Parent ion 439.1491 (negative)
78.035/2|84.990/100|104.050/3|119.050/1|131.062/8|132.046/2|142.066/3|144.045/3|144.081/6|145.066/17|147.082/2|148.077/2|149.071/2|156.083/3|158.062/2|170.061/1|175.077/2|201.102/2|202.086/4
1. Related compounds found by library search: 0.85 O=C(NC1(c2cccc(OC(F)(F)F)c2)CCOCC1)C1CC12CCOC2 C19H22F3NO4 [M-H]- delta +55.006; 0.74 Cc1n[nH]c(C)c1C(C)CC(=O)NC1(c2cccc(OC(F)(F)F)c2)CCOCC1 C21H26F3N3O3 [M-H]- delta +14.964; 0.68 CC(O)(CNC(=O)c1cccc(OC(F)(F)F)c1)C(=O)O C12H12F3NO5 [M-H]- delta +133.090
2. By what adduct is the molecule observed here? [M+HCOO]-
3. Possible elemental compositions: C20H21F3N2O3 (+1.2 ppm), C15H22N8O3S (-6.7 ppm), C12H29ClFN4O5P (-9.9 ppm); 136 CHNOPSFCl formulas within 10 ppm
4. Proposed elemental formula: C20H21F3N2O3
5. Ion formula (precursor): C21H22F3N2O5-
6. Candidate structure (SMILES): O=C(CCc1ccncc1)NC1(c2cccc(OC(F)(F)F)c2)CCOCC1
7. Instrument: Bruker timsTOF Pro 2
8. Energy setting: 60 eV
9. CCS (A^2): 210.4
